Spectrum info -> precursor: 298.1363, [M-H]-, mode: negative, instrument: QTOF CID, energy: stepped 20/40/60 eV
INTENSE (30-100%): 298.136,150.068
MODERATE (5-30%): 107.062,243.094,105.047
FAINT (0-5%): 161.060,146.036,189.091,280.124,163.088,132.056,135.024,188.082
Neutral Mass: 299.1434
Precursor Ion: C17H17FN3O-
Fragments: 243.094 C14H12FN2O-, 161.060 C8H7N3O-, 150.068 C7H8N3O-, 146.036 C7H4N3O-
Formula: C17H18FN3O
Rdbe: 10
Groups: amide, benzene ring, pyrazole, aryl fluoride
Smiles: O=C(NC1(Cc2ccc(F)cc2)CC1)c1n[nH]c2c1CCC2
